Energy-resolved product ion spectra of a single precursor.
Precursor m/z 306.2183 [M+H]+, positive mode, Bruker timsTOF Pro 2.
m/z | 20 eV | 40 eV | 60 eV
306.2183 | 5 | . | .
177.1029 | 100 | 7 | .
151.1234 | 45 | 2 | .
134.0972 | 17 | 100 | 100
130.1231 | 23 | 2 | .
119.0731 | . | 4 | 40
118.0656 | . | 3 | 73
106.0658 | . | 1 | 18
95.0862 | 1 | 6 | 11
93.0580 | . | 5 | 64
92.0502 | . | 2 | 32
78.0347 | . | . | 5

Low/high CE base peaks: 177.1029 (C10H13N2O+) / 134.0972 (C9H12N+).
FRAGMENTS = 177.1029 C10H13N2O+, 151.1234 C9H15N2+, 134.0972 C9H12N+, 130.1231 C7H16NO+, 119.0731 C8H9N+, 118.0656 C8H8N+, 106.0658 C7H8N+, 95.0862 C7H11+
FORMULA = C17H27N3O2
SMILES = CC(C)C(NC(=O)NC1CCCCC1CO)c1ccccn1
